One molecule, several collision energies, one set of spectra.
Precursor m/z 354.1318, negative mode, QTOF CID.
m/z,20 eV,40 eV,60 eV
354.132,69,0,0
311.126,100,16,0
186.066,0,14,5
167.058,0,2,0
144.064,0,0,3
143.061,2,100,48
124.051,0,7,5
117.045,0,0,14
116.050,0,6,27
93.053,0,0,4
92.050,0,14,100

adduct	[M-H]-
fragments	311.126 C15H15N6O2-; 186.066 C10H8N3O-; 143.061 C9H7N2-
formula	C16H17N7O3
smiles	NC(=O)c1cc(C(=O)NCCCc2nc(=O)[nH][nH]2)nn1-c1ccccc1
